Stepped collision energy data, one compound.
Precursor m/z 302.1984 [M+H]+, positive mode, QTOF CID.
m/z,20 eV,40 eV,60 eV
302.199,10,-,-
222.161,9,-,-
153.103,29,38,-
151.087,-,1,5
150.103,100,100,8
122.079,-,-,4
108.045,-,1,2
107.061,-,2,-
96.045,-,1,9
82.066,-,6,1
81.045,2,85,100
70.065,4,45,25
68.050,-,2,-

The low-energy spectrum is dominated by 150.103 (C8H12N3+), the high-energy spectrum by 81.045 (C4H5N2+).
Which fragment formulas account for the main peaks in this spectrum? 153.103 C8H13N2O+, 150.103 C8H12N3+, 81.045 C4H5N2+, 70.065 C4H8N+
Give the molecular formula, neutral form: C16H23N5O
Structure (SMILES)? CN(C)Cc1cc(OC2CCN(Cc3c[nH]cn3)C2)ccn1
